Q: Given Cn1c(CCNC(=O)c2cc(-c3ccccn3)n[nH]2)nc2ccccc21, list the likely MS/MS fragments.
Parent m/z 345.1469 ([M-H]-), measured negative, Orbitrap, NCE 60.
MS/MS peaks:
187.0616:8 = C9H7N4O-, 145.0764:18 = C9H9N2-, 144.0560:64 = C8H6N3-, 130.0529:17 = C8H6N2-, 41.9980:100 = CNO-
